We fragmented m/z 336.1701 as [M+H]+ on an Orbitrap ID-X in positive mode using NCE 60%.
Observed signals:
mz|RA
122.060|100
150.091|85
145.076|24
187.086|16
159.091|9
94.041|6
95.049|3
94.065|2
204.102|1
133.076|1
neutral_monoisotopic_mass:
335.1634
Ion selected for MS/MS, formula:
C20H22N3O2+
Product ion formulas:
150.091 C9H12NO+; 145.076 C9H9N2+; 122.060 C7H8NO+
What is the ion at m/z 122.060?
C7H8NO+
Loss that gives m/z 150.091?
C11H10N2O
Molecular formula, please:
C20H21N3O2
How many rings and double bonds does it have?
12
Substructures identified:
lactam; benzene ring; imidazole
Structure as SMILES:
CCOc1ccc(N2CC(c3nc4ccc(C)cc4[nH]3)CC2=O)cc1
